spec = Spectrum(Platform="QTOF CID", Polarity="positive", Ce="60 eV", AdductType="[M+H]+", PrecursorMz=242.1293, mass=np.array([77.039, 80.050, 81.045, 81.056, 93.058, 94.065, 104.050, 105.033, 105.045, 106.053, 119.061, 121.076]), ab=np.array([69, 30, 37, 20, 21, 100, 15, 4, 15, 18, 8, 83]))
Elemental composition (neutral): C14H15N3O. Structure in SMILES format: O=C(NC1CCCc2cn[nH]c21)c1ccccc1. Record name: N-(4,5,6,7-tetrahydro-1H-indazol-7-yl)benzamide.
